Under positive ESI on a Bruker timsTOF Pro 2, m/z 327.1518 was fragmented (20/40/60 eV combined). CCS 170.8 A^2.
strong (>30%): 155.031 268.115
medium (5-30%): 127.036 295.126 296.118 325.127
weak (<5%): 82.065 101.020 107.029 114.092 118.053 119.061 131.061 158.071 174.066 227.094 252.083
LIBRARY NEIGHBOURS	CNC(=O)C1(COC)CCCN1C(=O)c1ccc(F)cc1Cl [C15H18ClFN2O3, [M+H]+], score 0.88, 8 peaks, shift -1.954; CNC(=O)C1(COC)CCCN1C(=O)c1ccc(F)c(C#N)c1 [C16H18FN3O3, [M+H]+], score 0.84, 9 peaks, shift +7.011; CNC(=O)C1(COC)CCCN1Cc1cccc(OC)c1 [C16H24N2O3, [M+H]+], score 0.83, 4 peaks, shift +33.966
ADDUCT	[M+H]+
NEUTRAL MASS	326.1442
FORMULA	C16H20F2N2O3
PRECURSOR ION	C16H21F2N2O3+
FRAGMENTS	295.126 C15H17F2N2O2+, 268.115 C14H16F2NO2+, 155.031 C8H5F2O+, 127.036 C7H5F2+, 114.092 C6H12NO+
GROUPS	amide; methoxy; benzene ring; pyrrolidine; aryl fluoride
NAME	1-(2,4-difluoro-5-methylbenzoyl)-2-(methoxymethyl)-N-methylpyrrolidine-2-carboxamide
SMILES	CNC(=O)C1(COC)CCCN1C(=O)c1cc(C)c(F)cc1F
